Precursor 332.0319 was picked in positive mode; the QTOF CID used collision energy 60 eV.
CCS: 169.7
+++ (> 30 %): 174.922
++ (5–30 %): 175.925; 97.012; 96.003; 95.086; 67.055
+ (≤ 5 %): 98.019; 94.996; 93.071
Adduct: [M+H]+. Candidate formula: C13H18BrNO2S. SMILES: OCC1CCC(NC(=O)Cc2cscc2Br)CC1. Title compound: 2-(4-bromothiophen-3-yl)-N-[(1r,4r)-4-(hydroxymethyl)cyclohexyl]acetamide.
